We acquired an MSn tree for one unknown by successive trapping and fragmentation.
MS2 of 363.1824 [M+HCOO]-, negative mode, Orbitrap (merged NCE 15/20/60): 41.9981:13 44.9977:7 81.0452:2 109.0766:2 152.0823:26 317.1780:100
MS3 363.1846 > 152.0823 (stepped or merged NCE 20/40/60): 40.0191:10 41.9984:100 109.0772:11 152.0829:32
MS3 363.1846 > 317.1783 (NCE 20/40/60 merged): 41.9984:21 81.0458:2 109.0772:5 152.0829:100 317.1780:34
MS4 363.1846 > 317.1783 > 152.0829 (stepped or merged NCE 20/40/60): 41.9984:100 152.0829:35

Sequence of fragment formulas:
C18H24FN4O3- -(C11H14FNO2)-> C7H10N3O-
C18H24FN4O3- -(CH2O2)-> C17H22FN4O- -(C10H12FN)-> C7H10N3O-
Anyone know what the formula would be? C17H23FN4O. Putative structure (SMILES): CCCc1cc(C(=O)NCC(c2cccc(F)c2)N(C)C)n[nH]1.
